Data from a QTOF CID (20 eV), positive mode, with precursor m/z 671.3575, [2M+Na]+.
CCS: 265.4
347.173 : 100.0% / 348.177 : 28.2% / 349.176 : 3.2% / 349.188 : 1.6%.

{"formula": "C20H24N2O2", "fragments": "347.173 C20H24N2NaO2+"}
